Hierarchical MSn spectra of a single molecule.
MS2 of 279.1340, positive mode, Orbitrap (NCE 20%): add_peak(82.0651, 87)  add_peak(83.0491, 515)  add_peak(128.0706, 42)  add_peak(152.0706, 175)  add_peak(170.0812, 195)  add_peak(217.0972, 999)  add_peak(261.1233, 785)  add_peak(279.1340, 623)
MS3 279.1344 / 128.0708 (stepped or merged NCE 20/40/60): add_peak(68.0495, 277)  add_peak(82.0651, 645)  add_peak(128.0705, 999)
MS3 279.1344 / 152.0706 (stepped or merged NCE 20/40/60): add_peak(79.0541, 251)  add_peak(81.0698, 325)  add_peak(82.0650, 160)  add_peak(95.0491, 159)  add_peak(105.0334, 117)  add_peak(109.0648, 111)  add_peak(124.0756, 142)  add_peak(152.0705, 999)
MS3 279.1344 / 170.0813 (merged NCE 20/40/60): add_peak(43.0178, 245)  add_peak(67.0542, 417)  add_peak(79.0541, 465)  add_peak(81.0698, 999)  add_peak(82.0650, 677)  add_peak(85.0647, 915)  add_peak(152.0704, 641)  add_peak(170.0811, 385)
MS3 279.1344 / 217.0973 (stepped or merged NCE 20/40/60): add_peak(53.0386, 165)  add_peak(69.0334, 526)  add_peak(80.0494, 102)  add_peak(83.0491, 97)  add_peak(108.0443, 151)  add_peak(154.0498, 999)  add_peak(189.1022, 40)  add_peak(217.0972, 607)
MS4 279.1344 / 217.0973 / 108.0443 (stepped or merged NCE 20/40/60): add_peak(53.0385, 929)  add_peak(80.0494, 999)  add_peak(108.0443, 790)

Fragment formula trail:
C14H19N2O4+, minus C8H9NO2 gives C6H10NO2+
C14H19N2O4+, minus C6H9NO2 gives C8H10NO2+
C14H19N2O4+, minus C6H7NO gives C8H12NO3+
C14H19N2O4+, minus C2H6O2 gives C12H13N2O2+, minus C6H7NO gives C6H6NO+
- Give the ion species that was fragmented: [M+H]+
- From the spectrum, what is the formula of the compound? C14H18N2O4
- Propose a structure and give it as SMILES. O=C(O)CC1CCN(C(=O)c2cc(C3CC3)on2)CC1
